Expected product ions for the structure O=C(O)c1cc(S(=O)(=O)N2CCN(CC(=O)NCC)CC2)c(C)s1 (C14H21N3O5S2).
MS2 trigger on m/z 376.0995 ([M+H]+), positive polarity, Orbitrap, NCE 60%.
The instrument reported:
moz=56.0494 rel=36 id=C3H6N+
moz=68.0494 rel=13 id=C4H6N+
moz=70.0650 rel=17 id=C4H8N+
moz=83.0602 rel=19 id=C4H7N2+
moz=97.0759 rel=100 id=C5H9N2+
moz=98.0837 rel=13 id=C5H10N2+
moz=99.0915 rel=27 id=C5H11N2+
moz=155.0159 rel=18
